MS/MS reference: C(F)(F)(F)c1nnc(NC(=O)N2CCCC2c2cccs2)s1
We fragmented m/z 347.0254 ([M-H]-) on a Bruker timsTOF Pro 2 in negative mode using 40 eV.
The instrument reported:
109.0027 28
136.0518 10
152.0539 80 C8H10NS-
167.9840 3 C3HF3N3S-
220.0553 100
263.0237 6
347.0272 14 C12H10F3N4OS2-
Ion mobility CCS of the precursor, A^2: 174.7
